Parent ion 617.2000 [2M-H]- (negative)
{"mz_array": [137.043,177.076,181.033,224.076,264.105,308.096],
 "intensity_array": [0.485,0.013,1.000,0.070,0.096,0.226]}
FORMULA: C15H19NO4S
PRECURSOR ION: C30H37N2O8S2-
NAME: 2-[4-(4,5,6,7-tetrahydro-1-benzothiophene-3-carbonyl)morpholin-2-yl]acetic acid
SMILES: C1COC(CC(=O)O)CN1C(=O)c1csc2c1CCCC2
INSTRUMENT: Bruker timsTOF Pro 2
COLLISION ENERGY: 60 eV
CCS: 237.6
